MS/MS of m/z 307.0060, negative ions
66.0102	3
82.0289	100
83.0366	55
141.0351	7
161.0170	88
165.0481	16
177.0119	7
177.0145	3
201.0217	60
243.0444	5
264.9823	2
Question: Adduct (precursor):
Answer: [M-H]-
Question: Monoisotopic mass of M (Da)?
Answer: 308.0135
Question: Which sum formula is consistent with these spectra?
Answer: C12H9ClN4O2S
Question: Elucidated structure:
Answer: c1cccc2c(S(=O)(=O)Nc3nnc[nH]3)ccc(Cl)c12
Question: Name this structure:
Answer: 4-chloro-N-(4H-1,2,4-triazol-3-yl)naphthalene-1-sulfonamide
Question: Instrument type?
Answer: Bruker timsTOF Pro 2
Question: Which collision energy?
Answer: 60 eV
Question: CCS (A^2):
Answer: 162.1
